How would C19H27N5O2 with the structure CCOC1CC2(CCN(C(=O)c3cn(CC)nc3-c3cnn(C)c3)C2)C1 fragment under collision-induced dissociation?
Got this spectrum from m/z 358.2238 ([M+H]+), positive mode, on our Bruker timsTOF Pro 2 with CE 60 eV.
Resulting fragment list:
x = [91.054,108.056,119.061,120.056,121.040,132.057,134.036,148.051,160.039,162.067,175.062,203.094]
intensity = [2.4,4.2,5.0,18.1,2.5,5.6,15.1,42.1,9.0,4.1,100.0,24.6]
